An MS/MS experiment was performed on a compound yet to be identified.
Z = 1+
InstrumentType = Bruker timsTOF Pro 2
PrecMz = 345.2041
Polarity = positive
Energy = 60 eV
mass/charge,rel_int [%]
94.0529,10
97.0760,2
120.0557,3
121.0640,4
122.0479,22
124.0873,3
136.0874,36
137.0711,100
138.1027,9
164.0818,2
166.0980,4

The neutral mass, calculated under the [M+H]+ assumption, is 345.2041 - 1.0073 = 344.1968 Da.
Accurate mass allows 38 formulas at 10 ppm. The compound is C17H24N6O2 (+2.2 ppm, 9 rings plus double bonds).
Product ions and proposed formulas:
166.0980 C8H12N3O+, loss of C9H13N3O
138.1027 C7H12N3+, loss of C10H13N3O2
137.0711 C7H9N2O+, loss of C10H16N4O
136.0874 C7H10N3+, loss of C10H15N3O2
94.0529 C5H6N2+, loss of C12H19N4O2
The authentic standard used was N,N-dimethyl-4-{4-[5-(propan-2-yl)-1H-pyrazole-3-carbonyl]morpholin-2-yl}pyrimidin-2-amine, C17H24N6O2, SMILES CC(C)c1cc(C(=O)N2CCOC(c3ccnc(N(C)C)n3)C2)n[nH]1.
Because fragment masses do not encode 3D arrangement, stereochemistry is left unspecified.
